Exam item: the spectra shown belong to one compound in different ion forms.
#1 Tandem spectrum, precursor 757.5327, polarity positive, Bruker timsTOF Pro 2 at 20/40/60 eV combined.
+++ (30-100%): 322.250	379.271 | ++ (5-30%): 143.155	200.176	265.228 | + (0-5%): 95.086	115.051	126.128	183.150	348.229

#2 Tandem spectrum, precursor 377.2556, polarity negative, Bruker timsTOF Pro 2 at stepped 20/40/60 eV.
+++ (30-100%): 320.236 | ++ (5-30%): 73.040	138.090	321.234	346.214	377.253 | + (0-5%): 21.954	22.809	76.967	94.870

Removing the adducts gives 378.2627 from 757.5327 as [2M+H]+, 378.2629 from 377.2556 as [M-H]-.
Give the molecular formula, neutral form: C20H34N4O3
Product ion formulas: from the [M-H]- precursor, 346.214 C19H28N3O3-, 320.236 C18H30N3O2-, 73.040 C2H5N2O-
Q: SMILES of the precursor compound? CNC(=O)NCC(=O)NCC1CCC(CNC(=O)C2CCC3CC3C2)CC1
